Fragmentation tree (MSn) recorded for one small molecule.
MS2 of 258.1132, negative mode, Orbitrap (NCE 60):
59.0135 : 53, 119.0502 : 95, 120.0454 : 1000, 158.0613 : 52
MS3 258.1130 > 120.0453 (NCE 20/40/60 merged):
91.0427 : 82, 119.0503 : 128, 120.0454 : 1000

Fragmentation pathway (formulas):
C15H16NO3- -(C8H10O2)-> C7H6NO-
{"adduct": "[M-H]-", "formula": "C15H17NO3", "class": "Carboxylic acids and derivatives / Amino acids, peptides, and analogues", "smiles": "CC=CC=CC(CC(=O)O)Nc1ccc(C=O)cc1"}
